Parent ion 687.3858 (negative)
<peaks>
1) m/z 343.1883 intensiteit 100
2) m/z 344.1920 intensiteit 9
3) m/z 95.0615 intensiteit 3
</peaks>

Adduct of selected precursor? [2M-H]-
Formula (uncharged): C17H24N6O2
Label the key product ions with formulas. 343.1883 C17H23N6O2-
Give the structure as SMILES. Cc1[nH]nc(C(=O)NCC2CCC(=O)N(C)C2c2cnn(C)c2)c1C
Which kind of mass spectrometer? Bruker timsTOF Pro 2
CE: 20/40/60 eV combined
Collision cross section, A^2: 249.7
